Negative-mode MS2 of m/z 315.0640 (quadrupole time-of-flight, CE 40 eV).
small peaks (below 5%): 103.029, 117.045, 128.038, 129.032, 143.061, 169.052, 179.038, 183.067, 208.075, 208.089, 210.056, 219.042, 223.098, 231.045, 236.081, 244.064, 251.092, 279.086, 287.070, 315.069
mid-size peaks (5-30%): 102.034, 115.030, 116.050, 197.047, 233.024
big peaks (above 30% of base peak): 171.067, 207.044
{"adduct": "[M-H]-", "formula": "C15H13ClN4O2", "groups": "amide, benzene ring, furan, aryl chloride", "smiles": "Cc1nc(-c2ccc(NC(=O)c3ccoc3C)cc2Cl)n[nH]1"}
